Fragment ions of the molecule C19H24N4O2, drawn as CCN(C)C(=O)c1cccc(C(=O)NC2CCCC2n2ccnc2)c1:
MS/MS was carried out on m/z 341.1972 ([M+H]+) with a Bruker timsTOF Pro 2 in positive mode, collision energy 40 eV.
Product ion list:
{"mz": [69.0447, 105.0336, 105.0702, 122.0714, 133.0288, 144.0447, 147.0687, 148.0395, 162.0919, 176.1187, 190.0869, 199.0509, 207.1137, 214.0871, 282.1242],
 "I": [15, 3, 3, 10, 33, 4, 4, 5, 6, 11, 100, 6, 6, 3, 2]}
CCS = 178.4
